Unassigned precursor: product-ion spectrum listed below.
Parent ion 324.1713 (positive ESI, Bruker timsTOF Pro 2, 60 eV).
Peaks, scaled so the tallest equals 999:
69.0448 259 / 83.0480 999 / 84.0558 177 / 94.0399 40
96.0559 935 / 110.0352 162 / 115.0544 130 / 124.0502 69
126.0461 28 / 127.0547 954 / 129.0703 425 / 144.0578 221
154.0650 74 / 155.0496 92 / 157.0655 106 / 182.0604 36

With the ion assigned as [M+H]+, the free molecule has mass 324.1713 - 1.0073 = 323.1640.
Taking C19H21N3O2 from the 28 candidates at 10 ppm (+2.0 ppm error, RDBE 11).
The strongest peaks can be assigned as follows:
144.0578 C8H6N3+, loss of C11H16O2
129.0703 C10H9+, loss of C9H13N3O2
127.0547 C10H7+, loss of C9H15N3O2
110.0352 C4H4N3O+, loss of C15H18O
96.0559 C4H6N3+, loss of C15H16O2
84.0558 C3H6N3+, loss of C16H16O2
69.0448 C3H5N2+, loss of C16H17NO2
Cleavage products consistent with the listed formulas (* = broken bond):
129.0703 *c1ccc2ccccc2c1
127.0547 *c1ccc2ccccc2c1
110.0352 *C(=O)Nc1ccnn1*
96.0559 *Cn1nccc1N*
What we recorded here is N-[1-(2-methylpropyl)-1H-pyrazol-5-yl]-2-(naphthalen-2-yloxy)acetamide, with formula C19H21N3O2 and SMILES CC(C)Cn1nccc1NC(=O)COc1ccc2ccccc2c1.
